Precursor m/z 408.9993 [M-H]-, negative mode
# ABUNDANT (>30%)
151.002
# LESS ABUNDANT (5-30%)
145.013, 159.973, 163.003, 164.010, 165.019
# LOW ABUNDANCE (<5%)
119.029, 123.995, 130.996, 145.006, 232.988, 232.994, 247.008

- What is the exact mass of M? 410.0059
- What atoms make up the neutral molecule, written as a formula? C18H13Cl2FN2O2S
- Best-matching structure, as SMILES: CN(CC(=O)Nc1c(Cl)cccc1Cl)C(=O)c1cc2c(F)cccc2s1
- Assigned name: N-(2,6-dichlorophenyl)-2-[1-(4-fluoro-1-benzothiophen-2-yl)-N-methylformamido]acetamide
- Instrument: Bruker timsTOF Pro 2
- Collision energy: 60 eV
- CCS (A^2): 198.1
